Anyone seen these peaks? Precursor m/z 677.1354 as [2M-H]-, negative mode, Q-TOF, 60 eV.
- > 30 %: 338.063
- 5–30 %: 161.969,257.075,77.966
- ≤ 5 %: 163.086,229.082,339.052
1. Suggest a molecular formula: C14H17N3O3S2
2. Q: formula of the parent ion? C28H33N6O6S4-
3. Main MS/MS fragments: 161.969 C4H4NO2S2-, 77.966 NO2S-
4. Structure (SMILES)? CN(C)c1ccc(C(=O)NCc2ccc(S(N)(=O)=O)s2)cc1
